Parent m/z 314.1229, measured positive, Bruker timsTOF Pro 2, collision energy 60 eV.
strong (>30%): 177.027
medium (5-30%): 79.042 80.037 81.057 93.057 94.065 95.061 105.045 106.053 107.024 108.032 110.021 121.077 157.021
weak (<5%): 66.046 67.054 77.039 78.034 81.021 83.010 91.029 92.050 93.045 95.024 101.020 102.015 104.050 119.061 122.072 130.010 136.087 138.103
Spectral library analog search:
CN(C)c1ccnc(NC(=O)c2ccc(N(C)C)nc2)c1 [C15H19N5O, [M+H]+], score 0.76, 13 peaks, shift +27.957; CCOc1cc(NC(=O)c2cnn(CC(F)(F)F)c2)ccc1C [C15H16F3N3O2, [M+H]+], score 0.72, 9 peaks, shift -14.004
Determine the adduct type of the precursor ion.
[M+H]+
Molecular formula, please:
C13H14F3N5O
Report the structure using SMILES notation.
CN(C)c1ccc(NC(=O)c2cnn(CC(F)(F)F)c2)nc1
